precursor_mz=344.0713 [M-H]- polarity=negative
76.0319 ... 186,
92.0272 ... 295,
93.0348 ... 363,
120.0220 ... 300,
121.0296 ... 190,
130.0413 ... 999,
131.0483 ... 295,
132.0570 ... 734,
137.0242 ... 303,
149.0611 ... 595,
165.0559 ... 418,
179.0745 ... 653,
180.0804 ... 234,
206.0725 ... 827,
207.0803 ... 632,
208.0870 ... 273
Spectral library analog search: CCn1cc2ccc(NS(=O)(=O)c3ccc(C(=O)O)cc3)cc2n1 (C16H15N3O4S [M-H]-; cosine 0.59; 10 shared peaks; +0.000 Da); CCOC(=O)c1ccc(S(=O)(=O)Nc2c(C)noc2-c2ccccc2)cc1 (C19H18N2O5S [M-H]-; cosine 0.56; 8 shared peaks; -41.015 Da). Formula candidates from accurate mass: C16H15N3O4S (+0.7 ppm), C9H12F5N7S (-2.7 ppm), C11H10F3N7O3 (-3.3 ppm), C13H13F2N3O6 (+3.9 ppm), C8H20ClN7O2S2 (-6.6 ppm); 90 CHNOPSFCl formulas within 10 ppm. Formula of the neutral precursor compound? C16H15N3O4S. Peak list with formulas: 149.0611 C9H9O2-; 132.0570 C7H6N3-; 130.0413 C7H4N3-. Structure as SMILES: CCOC(=O)c1ccc(S(=O)(=O)Nc2ccc3cn[nH]c3c2)cc1. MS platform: Bruker timsTOF Pro 2. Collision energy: 60 eV. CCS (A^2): 183.9.
